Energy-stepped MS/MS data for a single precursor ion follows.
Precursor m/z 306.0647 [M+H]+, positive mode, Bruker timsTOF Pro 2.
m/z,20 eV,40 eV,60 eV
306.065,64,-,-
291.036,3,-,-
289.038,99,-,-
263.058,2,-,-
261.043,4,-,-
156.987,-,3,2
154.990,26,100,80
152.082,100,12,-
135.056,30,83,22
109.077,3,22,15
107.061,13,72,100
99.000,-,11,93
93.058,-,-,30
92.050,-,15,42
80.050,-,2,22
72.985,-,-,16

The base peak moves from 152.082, C7H10N3O+, at the lowest energy to 107.061, C6H7N2+, at the highest.
FORMULA	C14H12ClN3O3
SMILES	NC(=O)Nc1ccc(NC(=O)c2c(O)cccc2Cl)cc1
